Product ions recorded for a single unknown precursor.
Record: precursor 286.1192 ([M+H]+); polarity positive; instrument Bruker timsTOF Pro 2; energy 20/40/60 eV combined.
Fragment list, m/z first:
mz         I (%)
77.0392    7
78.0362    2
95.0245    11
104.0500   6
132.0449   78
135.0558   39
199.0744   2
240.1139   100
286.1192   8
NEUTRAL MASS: 285.1113
PRECURSOR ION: C15H16N3O3+
FRAGMENTS: 240.1139 C14H14N3O+, 135.0558 C7H7N2O+, 132.0449 C8H6NO+
NEUTRAL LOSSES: CH2O2 (formic acid (or H2O + CO)) to 240.1139
DIAGNOSTIC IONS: 77.0392 = phenyl
FORMULA: C15H15N3O3
RDBE: 10
GROUPS: carboxylic acid, amide, benzene ring, pyrazole
SMILES: O=C(O)Cc1cccc(NC(=O)c2cnn(C3CC3)c2)c1
